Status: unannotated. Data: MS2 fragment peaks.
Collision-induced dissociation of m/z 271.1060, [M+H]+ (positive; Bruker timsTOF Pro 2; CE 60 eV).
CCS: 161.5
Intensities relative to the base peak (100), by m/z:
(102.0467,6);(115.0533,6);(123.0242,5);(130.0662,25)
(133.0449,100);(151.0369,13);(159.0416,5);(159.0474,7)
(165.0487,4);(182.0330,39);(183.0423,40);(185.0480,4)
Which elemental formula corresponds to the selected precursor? C13H14F3N2O+. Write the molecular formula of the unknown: C13H13F3N2O. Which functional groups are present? urea; benzene ring; trifluoromethyl; alkyne. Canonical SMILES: CCNC(=O)NCC#Cc1cccc(C(F)(F)F)c1.
